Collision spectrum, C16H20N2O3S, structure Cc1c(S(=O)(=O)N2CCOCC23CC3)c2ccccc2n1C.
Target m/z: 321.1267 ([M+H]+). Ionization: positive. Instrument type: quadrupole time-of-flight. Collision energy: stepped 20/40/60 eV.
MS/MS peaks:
No.	m/z	Relative intensity	label
1	77.039	24	C6H5+
2	91.055	59
3	112.077	40	C6H10NO+
4	115.055	52	C9H7+
5	117.058	98
6	117.070	27
7	118.066	30
8	127.056	23
9	132.081	39	C9H10N+
10	142.065	20	C10H8N+
11	143.074	56	C10H9N+
12	144.081	421	C10H10N+
13	145.053	23
14	145.088	336	C10H11N+
15	158.097	104
16	160.076	999
17	208.043	552	C10H10NO2S+
18	210.039	43
